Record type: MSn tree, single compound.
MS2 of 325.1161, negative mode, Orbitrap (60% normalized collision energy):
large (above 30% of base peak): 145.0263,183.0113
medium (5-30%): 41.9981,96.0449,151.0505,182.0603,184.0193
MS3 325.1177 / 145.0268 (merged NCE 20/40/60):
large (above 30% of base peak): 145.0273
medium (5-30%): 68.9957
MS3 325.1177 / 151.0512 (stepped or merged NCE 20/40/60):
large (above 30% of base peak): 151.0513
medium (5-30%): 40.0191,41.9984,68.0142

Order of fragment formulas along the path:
C16H16F3N2O2-, minus C9H12N2O2 gives C7H4F3-
C16H16F3N2O2-, minus C9H9F3 gives C7H7N2O2-
Adduct: [M-H]-
Formula: C16H17F3N2O2
Smiles: N(C(=O)C1CCCN1C(=O)c1cccc(C(F)(F)F)c1)C1CC1
